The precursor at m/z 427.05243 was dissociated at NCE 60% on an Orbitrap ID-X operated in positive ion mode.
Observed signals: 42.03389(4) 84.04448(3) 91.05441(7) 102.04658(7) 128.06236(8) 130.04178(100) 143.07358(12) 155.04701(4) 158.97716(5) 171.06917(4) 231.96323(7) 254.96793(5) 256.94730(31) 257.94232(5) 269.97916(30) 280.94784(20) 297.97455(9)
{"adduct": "[M+H]+", "formula": "C17H19IN2O3", "smiles": "c1ccc(I)cc1C1NC(=O)NC(C)=C1C(=O)OC1CCCC1"}
